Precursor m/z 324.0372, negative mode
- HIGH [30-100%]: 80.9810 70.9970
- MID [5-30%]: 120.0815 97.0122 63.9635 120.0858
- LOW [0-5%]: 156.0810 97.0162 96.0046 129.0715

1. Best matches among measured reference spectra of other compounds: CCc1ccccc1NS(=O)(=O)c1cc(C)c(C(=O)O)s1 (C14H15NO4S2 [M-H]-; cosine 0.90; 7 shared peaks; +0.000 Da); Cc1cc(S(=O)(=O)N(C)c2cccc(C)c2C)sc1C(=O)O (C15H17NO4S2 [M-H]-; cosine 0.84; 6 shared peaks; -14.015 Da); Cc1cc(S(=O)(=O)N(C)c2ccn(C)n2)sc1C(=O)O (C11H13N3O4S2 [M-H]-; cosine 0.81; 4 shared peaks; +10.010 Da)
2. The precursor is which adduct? [M-H]-
3. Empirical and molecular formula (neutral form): C14H15NO4S2
4. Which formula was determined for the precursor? C14H14NO4S2-
5. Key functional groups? carboxylic acid, aniline nitrogen, sulfonamide, benzene ring, thiophene
6. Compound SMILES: Cc1ccc(NS(=O)(=O)c2cc(C)c(C(=O)O)s2)c(C)c1
7. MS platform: Bruker timsTOF Pro 2
8. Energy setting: 60 eV
9. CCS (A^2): 171.9
